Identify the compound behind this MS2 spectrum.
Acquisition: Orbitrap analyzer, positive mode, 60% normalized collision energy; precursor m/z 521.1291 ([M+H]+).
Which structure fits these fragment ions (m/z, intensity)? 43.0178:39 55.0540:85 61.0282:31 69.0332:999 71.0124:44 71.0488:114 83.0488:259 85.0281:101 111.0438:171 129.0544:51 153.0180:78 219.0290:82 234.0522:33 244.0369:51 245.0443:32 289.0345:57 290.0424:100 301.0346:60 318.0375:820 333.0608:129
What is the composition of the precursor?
C24H25O13+
Formula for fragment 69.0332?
C4H5O+
Loss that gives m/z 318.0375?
C9H15O5
Empirical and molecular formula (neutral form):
C24H24O13
Degree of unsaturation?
13
In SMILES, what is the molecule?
COc1c(O)cc(-c2oc3cc(O)cc(O)c3c(=O)c2OC2OC(C)C(OC(C)=O)C(O)C2O)cc1O
What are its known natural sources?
Syzygium cumini
